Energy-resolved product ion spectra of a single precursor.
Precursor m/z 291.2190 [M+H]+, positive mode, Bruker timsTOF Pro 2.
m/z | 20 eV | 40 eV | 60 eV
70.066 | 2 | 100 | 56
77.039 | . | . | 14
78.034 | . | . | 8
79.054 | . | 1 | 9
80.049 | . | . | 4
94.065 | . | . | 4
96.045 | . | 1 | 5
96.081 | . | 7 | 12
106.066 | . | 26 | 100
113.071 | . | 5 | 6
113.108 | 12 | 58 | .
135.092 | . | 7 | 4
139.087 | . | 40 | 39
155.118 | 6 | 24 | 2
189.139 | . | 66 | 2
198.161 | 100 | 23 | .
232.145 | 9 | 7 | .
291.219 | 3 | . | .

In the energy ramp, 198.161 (C10H20N3O+) starts as the base peak and 106.066 (C7H8N+) ends as it.
Fragments: 198.161 C10H20N3O+, 189.139 C12H17N2+, 155.118 C8H15N2O+, 139.087 C7H11N2O+, 113.108 C6H13N2+, 106.066 C7H8N+, 96.081 C6H10N+, 77.039 C6H5+
Formula: C16H26N4O
Smiles: CC(C)NC(=O)NC1CCN(CCc2ccncc2)CC1
Name: 3-(propan-2-yl)-1-{1-[2-(pyridin-4-yl)ethyl]piperidin-4-yl}urea
